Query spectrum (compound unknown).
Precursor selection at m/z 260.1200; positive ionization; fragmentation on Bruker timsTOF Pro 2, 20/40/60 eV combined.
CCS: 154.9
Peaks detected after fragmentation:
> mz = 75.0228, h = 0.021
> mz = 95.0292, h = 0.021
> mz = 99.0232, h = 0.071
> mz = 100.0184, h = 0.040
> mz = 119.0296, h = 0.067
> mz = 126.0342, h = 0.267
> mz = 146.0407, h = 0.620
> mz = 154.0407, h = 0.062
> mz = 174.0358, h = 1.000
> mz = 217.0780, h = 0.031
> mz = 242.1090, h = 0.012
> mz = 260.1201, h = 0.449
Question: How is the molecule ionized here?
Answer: [M+H]+
Question: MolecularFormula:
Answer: C14H14FN3O
Question: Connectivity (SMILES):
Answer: O=C(c1cc(F)cc2cccnc12)N1CCNCC1
Question: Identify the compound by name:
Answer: 6-fluoro-8-(piperazine-1-carbonyl)quinoline
